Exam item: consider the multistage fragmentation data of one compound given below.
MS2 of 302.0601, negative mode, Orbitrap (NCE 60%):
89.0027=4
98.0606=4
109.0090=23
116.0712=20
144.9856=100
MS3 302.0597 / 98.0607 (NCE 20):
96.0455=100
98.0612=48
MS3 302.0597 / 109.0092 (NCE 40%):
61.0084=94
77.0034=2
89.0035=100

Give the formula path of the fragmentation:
C13H14ClFNO4-, minus C8H6ClFO3 gives C5H8NO-
C13H14ClFNO4-, minus C7H12ClNO3 gives C6H2FO-
Adduct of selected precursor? [M-H]-
Neutral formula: C13H15ClFNO4
Any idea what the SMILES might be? CN(CCCC(=O)O)C(=O)COc1ccc(F)cc1Cl
